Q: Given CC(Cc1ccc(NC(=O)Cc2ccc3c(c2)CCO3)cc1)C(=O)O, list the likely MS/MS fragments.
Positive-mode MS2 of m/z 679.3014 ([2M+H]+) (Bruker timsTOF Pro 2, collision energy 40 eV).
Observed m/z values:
340.1551   100 C20H22NO4+
266.1178   53 C17H16NO2+
322.1445   26 C20H20NO3+
294.1501   11 C19H20NO2+
133.0656   2 C9H9O+
134.0970   2 C9H12N+
Collision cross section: 266.5
